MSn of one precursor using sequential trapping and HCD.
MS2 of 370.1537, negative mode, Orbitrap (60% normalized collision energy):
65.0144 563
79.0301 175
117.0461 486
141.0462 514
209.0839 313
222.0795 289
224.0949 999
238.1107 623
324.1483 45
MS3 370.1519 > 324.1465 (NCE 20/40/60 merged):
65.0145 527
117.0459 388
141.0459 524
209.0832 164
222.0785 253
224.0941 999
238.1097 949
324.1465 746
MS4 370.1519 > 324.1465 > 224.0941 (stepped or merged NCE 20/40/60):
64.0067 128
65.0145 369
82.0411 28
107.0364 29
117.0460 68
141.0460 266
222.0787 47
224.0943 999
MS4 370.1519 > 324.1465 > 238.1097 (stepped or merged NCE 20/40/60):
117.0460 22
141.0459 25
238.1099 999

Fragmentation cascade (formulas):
C18H20N5O4- -(CH2O2)-> C17H18N5O2- -(C5H8O2)-> C12H10N5-
C18H20N5O4- -(CH2O2)-> C17H18N5O2- -(C4H6O2)-> C13H12N5-
ADDUCT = [M+HCOO]-
FORMULA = C17H19N5O2
SMILES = Cc1nc(NCC2(O)CCOC2)c2cnn(-c3ccccc3)c2n1
